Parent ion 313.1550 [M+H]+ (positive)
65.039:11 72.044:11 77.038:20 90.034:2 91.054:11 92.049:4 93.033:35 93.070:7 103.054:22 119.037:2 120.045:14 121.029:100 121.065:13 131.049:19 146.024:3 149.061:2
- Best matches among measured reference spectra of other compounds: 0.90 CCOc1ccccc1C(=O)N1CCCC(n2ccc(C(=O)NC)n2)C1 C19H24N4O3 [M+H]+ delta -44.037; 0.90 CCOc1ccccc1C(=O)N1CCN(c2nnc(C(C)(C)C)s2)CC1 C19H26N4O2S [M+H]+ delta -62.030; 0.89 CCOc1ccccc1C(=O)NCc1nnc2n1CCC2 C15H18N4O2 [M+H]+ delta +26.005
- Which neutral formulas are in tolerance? C18H20N2O3 (+1.1 ppm), C11H26ClN4O2P (-1.5 ppm), C8H21FN8O2S (-4.8 ppm), C13H26FO5P (-7.9 ppm), C16H19F3N2O (+8.9 ppm); 37 CHNOPSFCl formulas within 10 ppm
- Which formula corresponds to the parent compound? C18H20N2O3
- Peak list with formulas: 131.049 C9H7O+; 121.029 C7H5O2+; 103.054 C8H7+; 93.033 C6H5O+; 77.038 C6H5+
- Notable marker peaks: 77.038 = phenyl
- Can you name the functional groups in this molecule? amide; benzene ring
- Best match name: N-[4-(dimethylcarbamoyl)phenyl]-2-ethoxybenzamide
- Deduced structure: CCOc1ccccc1C(=O)Nc1ccc(C(=O)N(C)C)cc1
- Which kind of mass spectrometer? Bruker timsTOF Pro 2
- Energy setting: 60 eV
- CCS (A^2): 180.0
